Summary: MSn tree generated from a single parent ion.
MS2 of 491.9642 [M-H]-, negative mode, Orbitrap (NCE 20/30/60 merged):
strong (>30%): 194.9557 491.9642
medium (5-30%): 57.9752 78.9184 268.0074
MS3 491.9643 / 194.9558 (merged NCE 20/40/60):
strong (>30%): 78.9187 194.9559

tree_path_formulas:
C22H11BrN3O4S-, minus C15H7NO4S gives C7H4BrN2-
- Formula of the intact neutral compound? C22H12BrN3O4S
- Annotated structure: N=C1SC(=Cc2ccc(-c3ccc4c(c3)C(=O)NC4=O)o2)C(=O)N1c1ccc(Br)cc1
- Best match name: Bioymifi
